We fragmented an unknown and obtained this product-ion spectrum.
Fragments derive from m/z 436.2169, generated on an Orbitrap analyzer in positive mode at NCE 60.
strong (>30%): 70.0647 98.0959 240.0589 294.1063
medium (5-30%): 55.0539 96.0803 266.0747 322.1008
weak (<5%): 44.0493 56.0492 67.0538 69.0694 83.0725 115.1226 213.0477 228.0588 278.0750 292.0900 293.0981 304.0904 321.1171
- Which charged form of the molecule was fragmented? [M+H]+
- Predicted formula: C24H29N5OS
- Structural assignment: CN1CCC(NC(=O)C2CCN(c3nc4ccc(-c5ccccc5)nc4s3)CC2)CC1
- Assigned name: N-(1-METHYLPIPERIDIN-4-YL)-1-{5-PHENYL-[1,3]THIAZOLO[5,4-B]PYRIDIN-2-YL}PIPERIDINE-4-CARBOXAMIDE
